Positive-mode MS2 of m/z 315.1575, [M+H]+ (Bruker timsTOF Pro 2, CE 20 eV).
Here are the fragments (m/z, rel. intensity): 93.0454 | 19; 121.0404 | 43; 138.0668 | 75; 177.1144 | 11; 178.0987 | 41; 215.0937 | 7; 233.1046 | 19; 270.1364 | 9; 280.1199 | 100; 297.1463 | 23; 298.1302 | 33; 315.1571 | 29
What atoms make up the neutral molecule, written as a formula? C15H18N6O2. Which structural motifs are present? amide, lactam, aniline nitrogen, pyridine, pyrazole. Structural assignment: Cn1nccc1C1NC(=O)CCC1NC(=O)c1cccc(N)n1.
